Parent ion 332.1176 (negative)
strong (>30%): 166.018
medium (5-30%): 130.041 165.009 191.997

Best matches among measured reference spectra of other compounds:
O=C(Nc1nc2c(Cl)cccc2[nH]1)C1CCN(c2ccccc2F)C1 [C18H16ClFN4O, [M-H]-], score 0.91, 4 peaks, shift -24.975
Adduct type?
[M-H]-
Mass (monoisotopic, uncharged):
333.1244
Candidate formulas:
C10H20ClN9S (-0.6 ppm), C17H20ClN3O2 (+1.4 ppm), C13H13F2N9 (-4.0 ppm), C12H20ClF4N3O (+5.3 ppm), C20H16FN3O (-8.6 ppm); 57 CHNOPSFCl formulas within 10 ppm
Which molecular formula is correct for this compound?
C17H20ClN3O2
Predicted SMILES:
CCn1c(NC(=O)C2CC23CCOCC3)nc2cc(Cl)ccc21
MS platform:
Bruker timsTOF Pro 2
Energy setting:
60 eV
CCS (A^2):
193.2
